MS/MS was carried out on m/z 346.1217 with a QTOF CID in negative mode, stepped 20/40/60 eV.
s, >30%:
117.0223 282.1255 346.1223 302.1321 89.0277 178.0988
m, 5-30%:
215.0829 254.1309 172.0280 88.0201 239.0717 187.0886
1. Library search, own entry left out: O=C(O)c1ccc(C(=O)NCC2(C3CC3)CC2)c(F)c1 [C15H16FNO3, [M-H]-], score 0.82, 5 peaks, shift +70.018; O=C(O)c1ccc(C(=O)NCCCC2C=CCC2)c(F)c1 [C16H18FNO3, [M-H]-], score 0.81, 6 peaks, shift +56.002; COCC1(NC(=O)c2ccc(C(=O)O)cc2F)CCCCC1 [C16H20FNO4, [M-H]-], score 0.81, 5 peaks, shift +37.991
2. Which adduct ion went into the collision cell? [M-H]-
3. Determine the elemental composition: C17H18FN3O4
4. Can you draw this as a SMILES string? CC(C)C(NC(=O)c1ccc(C(=O)O)cc1F)c1nc(C2CC2)no1
5. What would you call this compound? 4-{[1-(3-cyclopropyl-1,2,4-oxadiazol-5-yl)-2-methylpropyl]carbamoyl}-3-fluorobenzoic acid
